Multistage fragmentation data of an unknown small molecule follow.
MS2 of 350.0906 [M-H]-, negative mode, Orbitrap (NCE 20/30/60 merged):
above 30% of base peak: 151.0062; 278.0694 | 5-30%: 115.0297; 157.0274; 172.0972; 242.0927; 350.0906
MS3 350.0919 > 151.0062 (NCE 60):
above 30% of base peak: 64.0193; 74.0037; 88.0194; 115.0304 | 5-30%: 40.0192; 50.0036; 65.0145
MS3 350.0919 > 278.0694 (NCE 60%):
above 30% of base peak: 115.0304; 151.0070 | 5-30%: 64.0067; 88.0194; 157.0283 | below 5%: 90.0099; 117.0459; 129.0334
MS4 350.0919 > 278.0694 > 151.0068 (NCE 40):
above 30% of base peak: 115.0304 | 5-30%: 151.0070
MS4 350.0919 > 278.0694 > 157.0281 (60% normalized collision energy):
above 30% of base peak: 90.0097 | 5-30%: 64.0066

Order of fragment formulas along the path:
C16H17ClN3O4- -(C9H13NO4)-> C7H4ClN2-
C16H17ClN3O4- -(C3H4O2)-> C13H13ClN3O2- -(C6H9NO2)-> C7H4ClN2-
C16H17ClN3O4- -(C3H4O2)-> C13H13ClN3O2- -(C5H10ClO)-> C8H3N3O-
Q: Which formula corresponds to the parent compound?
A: C16H18ClN3O4
Q: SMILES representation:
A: O=C(O)CCN(CC1CCCO1)C(=O)c1cnn2cccc(Cl)c12
